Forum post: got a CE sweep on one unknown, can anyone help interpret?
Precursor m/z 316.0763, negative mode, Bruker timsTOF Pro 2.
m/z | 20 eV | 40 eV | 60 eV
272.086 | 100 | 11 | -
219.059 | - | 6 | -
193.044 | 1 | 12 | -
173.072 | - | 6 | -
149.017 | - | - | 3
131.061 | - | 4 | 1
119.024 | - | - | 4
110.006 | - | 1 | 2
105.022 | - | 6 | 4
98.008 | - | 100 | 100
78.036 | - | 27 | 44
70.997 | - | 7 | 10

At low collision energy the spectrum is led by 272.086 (C14H14N3OS-); at high energy, 98.008 (C4H4NS-) takes over.
- Which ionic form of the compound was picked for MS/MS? [M-H]-
- Based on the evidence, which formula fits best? C15H15N3O3S
- Which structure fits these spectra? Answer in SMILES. Cc1csc(C(NC(=O)c2cccc(C(=O)O)n2)C2CC2)n1
- Exam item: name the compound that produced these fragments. 6-{[cyclopropyl(4-methyl-1,3-thiazol-2-yl)methyl]carbamoyl}pyridine-2-carboxylic acid
